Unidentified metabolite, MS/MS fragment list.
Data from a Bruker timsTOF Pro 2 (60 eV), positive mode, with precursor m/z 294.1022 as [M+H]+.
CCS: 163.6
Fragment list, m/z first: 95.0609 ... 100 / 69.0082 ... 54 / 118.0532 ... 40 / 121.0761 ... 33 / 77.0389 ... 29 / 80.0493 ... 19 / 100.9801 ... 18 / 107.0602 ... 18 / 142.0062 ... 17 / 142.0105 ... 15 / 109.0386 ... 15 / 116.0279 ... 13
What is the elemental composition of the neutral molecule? C12H15N5O2S. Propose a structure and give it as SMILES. Cc1nnc(NC(=O)C2CCOC2c2cnn(C)c2)s1.
